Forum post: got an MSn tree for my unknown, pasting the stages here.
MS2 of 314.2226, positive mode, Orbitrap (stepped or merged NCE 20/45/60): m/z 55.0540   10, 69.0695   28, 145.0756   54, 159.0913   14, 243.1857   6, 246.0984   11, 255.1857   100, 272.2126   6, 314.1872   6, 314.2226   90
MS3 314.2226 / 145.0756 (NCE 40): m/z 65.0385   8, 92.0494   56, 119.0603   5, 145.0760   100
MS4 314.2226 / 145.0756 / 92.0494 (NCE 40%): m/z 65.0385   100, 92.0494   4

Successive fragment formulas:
C19H28N3O+, minus C10H19NO gives C9H9N2+, minus C3H3N gives C6H6N+
ADDUCT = [M+H]+
FORMULA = C19H27N3O
SMILES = CC(=O)NCCc1nc2ccccc2n1CCC1CCCCC1
